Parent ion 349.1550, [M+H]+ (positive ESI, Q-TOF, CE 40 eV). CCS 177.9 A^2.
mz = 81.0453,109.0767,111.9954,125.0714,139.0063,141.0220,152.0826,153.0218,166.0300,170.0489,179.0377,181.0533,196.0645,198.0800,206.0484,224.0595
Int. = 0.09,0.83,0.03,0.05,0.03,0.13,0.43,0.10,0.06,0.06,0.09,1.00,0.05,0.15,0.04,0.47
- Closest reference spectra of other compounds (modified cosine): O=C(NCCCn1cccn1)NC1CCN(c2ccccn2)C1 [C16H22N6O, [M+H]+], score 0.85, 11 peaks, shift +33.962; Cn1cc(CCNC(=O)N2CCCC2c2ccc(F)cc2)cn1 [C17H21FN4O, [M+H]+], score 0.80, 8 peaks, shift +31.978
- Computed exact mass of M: 348.1465
- Neutral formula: C16H21ClN6O
- Major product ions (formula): 224.0595 C10H11ClN3O+, 181.0533 C9H10ClN2+, 109.0767 C6H9N2+
- To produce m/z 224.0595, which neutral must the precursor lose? C6H11N3
- Inferred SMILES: N(CCCn1cccn1)C(=O)NC1CCN(c2ncccc2Cl)C1
